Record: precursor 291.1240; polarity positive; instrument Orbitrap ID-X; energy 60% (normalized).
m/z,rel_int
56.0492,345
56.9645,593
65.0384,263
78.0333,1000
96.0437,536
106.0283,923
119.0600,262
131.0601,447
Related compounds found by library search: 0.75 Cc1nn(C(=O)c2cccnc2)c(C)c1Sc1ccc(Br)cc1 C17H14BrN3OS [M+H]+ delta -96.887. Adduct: [M+H-H2O]+. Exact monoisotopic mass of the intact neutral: 308.1273. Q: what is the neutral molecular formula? C17H16N4O2. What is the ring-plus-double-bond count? 12. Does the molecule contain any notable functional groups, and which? amide; benzene ring; pyridine; pyrazole. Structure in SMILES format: Cc1c(NC(=O)c2cccnc2)c(=O)n(-c2ccccc2)n1C. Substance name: nifenazone.
